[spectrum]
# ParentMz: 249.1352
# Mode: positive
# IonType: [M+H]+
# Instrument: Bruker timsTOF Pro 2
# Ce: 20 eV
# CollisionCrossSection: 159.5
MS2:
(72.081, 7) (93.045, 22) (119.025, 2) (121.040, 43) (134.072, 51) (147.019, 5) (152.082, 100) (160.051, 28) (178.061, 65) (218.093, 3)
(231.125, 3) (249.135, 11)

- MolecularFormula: C12H16N4O2
- Double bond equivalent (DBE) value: 7
- Identified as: N-methyl-6-{[(2-methylprop-2-en-1-yl)carbamoyl]amino}pyridine-2-carboxamide
- Enter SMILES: C=C(C)CNC(=O)Nc1cccc(C(=O)NC)n1
